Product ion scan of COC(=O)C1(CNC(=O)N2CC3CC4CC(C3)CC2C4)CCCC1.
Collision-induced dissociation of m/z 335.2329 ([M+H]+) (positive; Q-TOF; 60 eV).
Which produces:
[65.038,2] "C5H5+",
[67.054,21] "C5H7+",
[69.070,3] "C5H9+",
[77.038,25] "C6H5+",
[79.054,45] "C6H7+",
[81.070,18] "C6H9+",
[84.044,3] "C4H6NO+",
[91.054,29] "C7H7+",
[93.070,77] "C7H9+",
[95.086,3] "C7H11+",
[105.070,9] "C8H9+",
[107.086,47] "C8H11+",
[121.102,12] "C9H13+",
[133.101,10] "C10H13+",
[135.117,100] "C10H15+",
[150.128,31] "C10H16N+",
[178.123,33] "C11H16NO+"
Ion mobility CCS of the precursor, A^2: 185.6
